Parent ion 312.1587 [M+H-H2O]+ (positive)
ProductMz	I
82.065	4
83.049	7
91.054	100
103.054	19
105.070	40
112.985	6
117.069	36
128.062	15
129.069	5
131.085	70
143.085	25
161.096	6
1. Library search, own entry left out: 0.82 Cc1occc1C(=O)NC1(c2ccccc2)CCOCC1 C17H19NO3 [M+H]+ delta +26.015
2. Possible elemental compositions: C14H24ClN5O2 (+0.4 ppm), C14H23F4NO3 (+1.8 ppm), C19H23NO4 (-2.2 ppm), C12H23N7O2S (-4.3 ppm); 17 CHNOPSFCl formulas within 5 ppm
3. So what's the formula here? C19H23NO4
4. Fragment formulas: 143.085 C11H11+, 131.085 C10H11+, 117.069 C9H9+, 105.070 C8H9+, 91.054 C7H7+
5. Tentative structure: Cc1ccc(C(O)CNC(=O)C2(c3ccccc3)CCOCC2)o1
6. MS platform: Orbitrap ID-X
7. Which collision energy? NCE 60%
